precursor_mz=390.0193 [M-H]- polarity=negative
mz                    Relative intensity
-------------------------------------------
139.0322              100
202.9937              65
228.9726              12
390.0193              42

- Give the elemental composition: C16H13ClF3NO3S
- Compound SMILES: O=C(CS(=O)(=O)Cc1ccc(Cl)cc1)Nc1cccc(C(F)(F)F)c1
- Instrument: Bruker timsTOF Pro 2
- Collision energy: 20 eV
- CCS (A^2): 184.5
